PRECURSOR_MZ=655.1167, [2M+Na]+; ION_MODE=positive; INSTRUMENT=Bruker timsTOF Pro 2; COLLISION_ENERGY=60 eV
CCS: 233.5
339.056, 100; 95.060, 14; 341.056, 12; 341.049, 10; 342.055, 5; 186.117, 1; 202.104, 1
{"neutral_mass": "316.0648", "formula": "C13H17ClN2O3S", "smiles": "COC(=O)C1CCC(NC(=O)NCc2ccc(Cl)s2)C1"}
